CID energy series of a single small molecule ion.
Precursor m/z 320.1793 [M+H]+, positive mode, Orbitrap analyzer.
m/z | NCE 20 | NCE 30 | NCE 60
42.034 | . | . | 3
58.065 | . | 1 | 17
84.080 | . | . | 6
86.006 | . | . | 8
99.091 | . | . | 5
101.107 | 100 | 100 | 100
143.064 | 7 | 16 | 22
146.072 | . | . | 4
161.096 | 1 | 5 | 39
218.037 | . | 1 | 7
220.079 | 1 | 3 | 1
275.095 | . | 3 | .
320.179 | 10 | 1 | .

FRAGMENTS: 161.096 C11H13O+; 143.064 C6H11N2S+; 101.107 C5H13N2+; 58.065 C3H8N+
FORMULA: C17H25N3OS
SMILES: CN1CCN(C(=S)NC(=O)c2ccc(C(C)(C)C)cc2)CC1
